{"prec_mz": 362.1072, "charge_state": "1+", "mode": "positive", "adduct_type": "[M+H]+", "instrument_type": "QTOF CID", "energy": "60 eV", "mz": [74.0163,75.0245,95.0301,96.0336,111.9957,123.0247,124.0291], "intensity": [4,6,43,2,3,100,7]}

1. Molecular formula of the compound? C18H17ClFN3O2
2. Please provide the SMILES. O=C(NC1CCN(C(=O)c2ccccc2F)CC1)c1cc(Cl)ccn1
